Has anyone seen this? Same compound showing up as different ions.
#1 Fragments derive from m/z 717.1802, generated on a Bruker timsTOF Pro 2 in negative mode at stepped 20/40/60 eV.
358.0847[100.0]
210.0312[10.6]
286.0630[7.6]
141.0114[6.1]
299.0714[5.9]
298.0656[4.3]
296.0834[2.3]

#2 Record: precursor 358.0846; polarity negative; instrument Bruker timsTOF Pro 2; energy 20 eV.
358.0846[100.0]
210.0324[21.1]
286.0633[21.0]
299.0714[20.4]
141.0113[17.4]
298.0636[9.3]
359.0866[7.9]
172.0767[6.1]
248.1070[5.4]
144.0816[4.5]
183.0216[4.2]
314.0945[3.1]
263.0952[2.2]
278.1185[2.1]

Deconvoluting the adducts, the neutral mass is 359.0937 from 717.1802 as [2M-H]-, 359.0919 from 358.0846 as [M-H]-.
{"formula": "C19H18ClNO4", "fragments": "from the [M-H]- precursor, 299.0714 C17H14ClNO2-, 298.0636 C17H13ClNO2-, 286.0633 C16H13ClNO2-, 210.0324 C10H9ClNO2-, 141.0113 C7H6ClO-", "smiles": "COc1cc(C(=O)N2C(C(=O)O)CCC2c2ccccc2)ccc1Cl"}
